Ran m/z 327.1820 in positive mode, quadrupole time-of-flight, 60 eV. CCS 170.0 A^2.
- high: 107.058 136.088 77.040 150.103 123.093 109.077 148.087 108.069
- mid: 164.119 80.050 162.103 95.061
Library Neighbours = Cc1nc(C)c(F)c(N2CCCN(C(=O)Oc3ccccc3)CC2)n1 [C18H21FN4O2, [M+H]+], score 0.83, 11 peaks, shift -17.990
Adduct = [M+H]+
Candidate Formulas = C18H22N4O2 (+1.4 ppm), C13H25F3N4S (-1.5 ppm), C17H27ClN2O2 (-4.2 ppm), C12H24F2N4O4 (-5.6 ppm), C11H27N4O5P (+8.6 ppm); 34 CHNOPSFCl formulas within 10 ppm
Formula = C18H22N4O2
Fragments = 150.103 C8H12N3+, 148.087 C8H10N3+, 136.088 C7H10N3+, 109.077 C6H9N2+, 77.040 C6H5+
Diagnostic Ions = 77.040 = phenyl
Smiles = Cc1ncc(C)c(N2CCCN(C(=O)Oc3ccccc3)CC2)n1
